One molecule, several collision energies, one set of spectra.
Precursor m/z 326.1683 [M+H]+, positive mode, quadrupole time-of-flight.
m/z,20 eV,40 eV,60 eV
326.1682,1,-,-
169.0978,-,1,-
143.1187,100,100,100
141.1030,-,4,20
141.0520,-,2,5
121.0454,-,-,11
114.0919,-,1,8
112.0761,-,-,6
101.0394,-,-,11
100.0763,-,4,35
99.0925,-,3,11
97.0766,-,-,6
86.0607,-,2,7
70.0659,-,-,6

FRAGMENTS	143.1187 C7H15N2O+; 141.1030 C7H13N2O+; 100.0763 C5H10NO+; 99.0925 C5H11N2+
FORMULA	C16H21F2N3O2
NAME	N-[2-(2,5-difluorophenyl)ethyl]-octahydropyrazino[2,1-c][1,4]oxazine-8-carboxamide
SMILES	O=C(NCCc1cc(F)ccc1F)N1CCN2CCOCC2C1
